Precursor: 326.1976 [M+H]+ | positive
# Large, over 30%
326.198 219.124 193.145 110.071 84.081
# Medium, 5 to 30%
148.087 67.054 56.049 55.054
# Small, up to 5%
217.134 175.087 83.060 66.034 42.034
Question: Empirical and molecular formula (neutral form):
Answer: C18H23N5O
Question: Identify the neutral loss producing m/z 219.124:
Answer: C7H9N
Question: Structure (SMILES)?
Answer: Cc1ccccc1NC(=O)N1CCC(N(C)c2ccncn2)CC1
Question: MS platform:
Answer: Orbitrap ID-X
Question: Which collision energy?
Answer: stepped or merged NCE 20/30/60
